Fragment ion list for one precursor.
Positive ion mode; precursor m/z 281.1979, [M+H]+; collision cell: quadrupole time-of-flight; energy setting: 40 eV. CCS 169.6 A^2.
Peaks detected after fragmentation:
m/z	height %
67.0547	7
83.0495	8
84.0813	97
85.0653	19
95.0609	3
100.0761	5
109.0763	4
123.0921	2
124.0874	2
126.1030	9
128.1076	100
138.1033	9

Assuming [M+H]+, what neutral mass results? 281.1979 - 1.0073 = 280.1906 Da.
Searched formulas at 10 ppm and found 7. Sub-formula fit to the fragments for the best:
C11H25FN4O3 -1.6 ppm, 87%
C14H24N4O2 +2.5 ppm, 100%
C12H29N2O3P -3.4 ppm, 91%
Of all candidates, C14H24N4O2 explains the product ions best (+2.5 ppm, RDBE 5).
How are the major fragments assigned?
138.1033 C7H12N3+, loss of C7H13NO2
128.1076 C7H14NO+, loss of C7H11N3O
126.1030 C6H12N3+, loss of C8H13NO2
85.0653 C5H9O+, loss of C9H16N4O
84.0813 C5H10N+, loss of C9H15N3O2
83.0495 C5H7O+, loss of C9H18N4O
67.0547 C5H7+, loss of C9H18N4O2
Fragment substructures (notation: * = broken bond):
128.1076 *CN(C)CC1CCCO1
126.1030 *Nc1c(C)nn(C)c1C
85.0653 *CC1CCCO1
83.0495 *CC1CCCO1
The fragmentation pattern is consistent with Cc1nn(C)c(C)c1NC(=O)CN(C)CC1CCCO1, formula C14H24N4O2.
